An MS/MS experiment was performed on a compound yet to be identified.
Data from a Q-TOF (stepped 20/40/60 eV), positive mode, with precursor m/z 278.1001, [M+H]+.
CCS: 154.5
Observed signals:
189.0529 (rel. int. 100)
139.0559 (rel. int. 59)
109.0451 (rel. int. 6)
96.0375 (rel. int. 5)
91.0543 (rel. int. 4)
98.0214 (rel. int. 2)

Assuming [M+H]+, subtracting the adduct gives 278.1001 - 1.0073 = 277.0928 Da for the neutral.
formula_candidates=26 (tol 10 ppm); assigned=C12H14F3NO3; error=+0.9 ppm; rdbe=5
Breaking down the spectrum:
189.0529 C9H8F3O+, loss of C3H7NO2
91.0543 C7H7+, loss of C5H8F3NO3; benzyl/tropylium
The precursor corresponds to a C12H14F3NO3 species with structure COc1ccc(C(NC(=O)C(C)O)C(F)(F)F)cc1.
